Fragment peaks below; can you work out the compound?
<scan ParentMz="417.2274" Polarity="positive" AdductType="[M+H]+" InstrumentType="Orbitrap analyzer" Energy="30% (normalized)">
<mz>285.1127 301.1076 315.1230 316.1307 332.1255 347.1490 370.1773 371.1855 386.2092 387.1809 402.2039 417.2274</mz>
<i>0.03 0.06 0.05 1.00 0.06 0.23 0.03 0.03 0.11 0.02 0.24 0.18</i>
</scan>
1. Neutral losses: CH3 (a methyl radical) to 402.2039
2. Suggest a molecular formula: C24H32O6
3. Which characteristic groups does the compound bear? methoxy; benzene ring
4. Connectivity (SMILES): COc1cc2c(c(OC)c1OC)-c1c(cc(OC)c(OC)c1OC)CC(C)C(C)C2
5. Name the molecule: schisandrin A
6. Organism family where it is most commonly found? Schisandraceae
